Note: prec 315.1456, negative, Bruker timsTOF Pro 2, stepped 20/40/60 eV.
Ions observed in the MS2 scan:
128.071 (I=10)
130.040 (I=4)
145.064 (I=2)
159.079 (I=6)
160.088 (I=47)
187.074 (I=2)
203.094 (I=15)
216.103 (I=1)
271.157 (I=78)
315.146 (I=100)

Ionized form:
[M-H]-
Which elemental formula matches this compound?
C16H20N4O3
Connectivity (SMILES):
Cc1cc(C)n2nc(C)c(C(=O)N3CCC(C)(C(=O)O)C3)c2n1
